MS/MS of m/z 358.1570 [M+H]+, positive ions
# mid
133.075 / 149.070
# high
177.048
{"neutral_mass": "357.1511", "formula": "C19H23N3O2S", "fragments": "177.048 C9H9N2S+; 133.075 C8H9N2+", "smiles": "COCCn1c(C)cc(C(=O)CSc2nc(C)cc(C)c2C#N)c1C", "instrument": "Orbitrap ID-X", "collision_energy": "60% (normalized)"}
